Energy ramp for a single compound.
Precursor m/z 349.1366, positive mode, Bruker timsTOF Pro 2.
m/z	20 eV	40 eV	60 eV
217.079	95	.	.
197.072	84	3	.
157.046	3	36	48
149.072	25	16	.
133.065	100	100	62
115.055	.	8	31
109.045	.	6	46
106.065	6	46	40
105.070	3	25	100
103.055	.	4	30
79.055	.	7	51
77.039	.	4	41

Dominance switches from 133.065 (C9H9O+) to 105.070 (C8H9+) across the collision energy range.
adduct: [M+H]+
formula: C18H18F2N2O3
smiles: O=C(NCc1cccc(OC(F)F)c1)NC1c2ccccc2CC1O
